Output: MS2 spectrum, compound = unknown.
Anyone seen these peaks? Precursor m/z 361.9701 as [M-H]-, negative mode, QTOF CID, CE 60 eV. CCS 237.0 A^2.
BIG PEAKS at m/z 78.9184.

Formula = C12H14BrNO5S
Smiles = CCOC1CN(S(=O)(=O)c2ccc(C(=O)O)c(Br)c2)C1
